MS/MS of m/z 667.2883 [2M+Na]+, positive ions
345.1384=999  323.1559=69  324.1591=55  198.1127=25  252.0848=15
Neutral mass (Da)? 322.1493
Suggest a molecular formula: C17H20F2N2O2
MS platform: Bruker timsTOF Pro 2
Energy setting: 40 eV
Collision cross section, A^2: 251.2
